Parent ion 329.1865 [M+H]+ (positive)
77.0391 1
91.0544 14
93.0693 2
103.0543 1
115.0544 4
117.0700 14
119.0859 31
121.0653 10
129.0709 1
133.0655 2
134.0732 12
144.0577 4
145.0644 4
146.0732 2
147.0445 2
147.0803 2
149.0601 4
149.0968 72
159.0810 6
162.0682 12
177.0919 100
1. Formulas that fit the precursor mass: C19H24N2O3 (+1.6 ppm), C16H28ClF3O (+3.5 ppm), C15H30ClFO4 (-7.4 ppm), C17H23F3N2O (+9.1 ppm); 37 CHNOPSFCl formulas within 10 ppm
2. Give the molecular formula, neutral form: C19H24N2O3
3. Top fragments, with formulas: 177.0919 C11H13O2+; 149.0968 C10H13O+; 119.0859 C9H11+; 117.0700 C9H9+; 91.0544 C7H7+
4. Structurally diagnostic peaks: 91.0544 = benzyl/tropylium
5. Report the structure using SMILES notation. COc1cc(CNCc2noc3c2CCCC3)c2c(c1)CC(C)O2
6. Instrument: Bruker timsTOF Pro 2
7. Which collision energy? 40 eV
8. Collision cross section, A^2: 184.5
